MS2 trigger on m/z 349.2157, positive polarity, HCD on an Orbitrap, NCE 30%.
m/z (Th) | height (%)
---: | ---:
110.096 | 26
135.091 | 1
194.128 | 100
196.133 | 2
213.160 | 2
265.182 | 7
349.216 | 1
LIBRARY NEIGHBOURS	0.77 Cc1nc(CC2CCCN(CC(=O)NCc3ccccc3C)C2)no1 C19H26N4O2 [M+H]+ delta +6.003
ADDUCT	[M+H]+
NEUTRAL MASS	348.2074
CANDIDATE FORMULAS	C14H26F2N6O2 (-0.3 ppm), C19H29ClN4 (+1.0 ppm), C19H28F4O (+2.3 ppm), C17H25FN6O (+3.0 ppm); 17 CHNOPSFCl formulas within 5 ppm
FORMULA	C17H25FN6O
FRAGMENTS	265.182 C14H22FN4+; 194.128 C10H16N3O+; 110.096 C7H12N+
SMILES	CCc1ncnc(N(C)CC2CCN(Cc3noc(C)n3)CC2)c1F
